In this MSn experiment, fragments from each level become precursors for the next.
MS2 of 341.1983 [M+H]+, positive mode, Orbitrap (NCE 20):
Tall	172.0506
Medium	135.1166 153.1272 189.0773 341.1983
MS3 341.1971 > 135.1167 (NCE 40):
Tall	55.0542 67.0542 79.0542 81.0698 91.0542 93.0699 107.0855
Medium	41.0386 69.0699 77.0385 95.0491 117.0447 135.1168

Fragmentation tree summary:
C19H25N4O2+ -(C9H10N4O2)-> C10H15+
- Best-fit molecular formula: C19H24N4O2
- Structural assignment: O=C(NC1CCOC2(CCCCC2)C1)c1cccnc1-n1cccn1
